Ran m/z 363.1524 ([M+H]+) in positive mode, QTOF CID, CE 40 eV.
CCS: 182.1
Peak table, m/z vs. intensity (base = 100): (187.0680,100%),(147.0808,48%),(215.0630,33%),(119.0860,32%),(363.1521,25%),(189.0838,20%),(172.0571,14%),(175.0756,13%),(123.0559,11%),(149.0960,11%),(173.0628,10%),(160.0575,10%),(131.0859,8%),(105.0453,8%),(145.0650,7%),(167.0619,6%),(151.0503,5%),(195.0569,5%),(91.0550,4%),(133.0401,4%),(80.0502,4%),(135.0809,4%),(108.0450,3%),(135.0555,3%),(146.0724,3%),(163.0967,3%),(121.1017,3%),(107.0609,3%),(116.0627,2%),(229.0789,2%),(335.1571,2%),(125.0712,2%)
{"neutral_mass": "362.1442", "precursor_ion": "C19H21F2N2O3+", "formula": "C19H20F2N2O3", "smiles": "Cc1cc2c(cc1C)OC(C(=O)NCc1ccnc(OCC(F)F)c1)C2"}
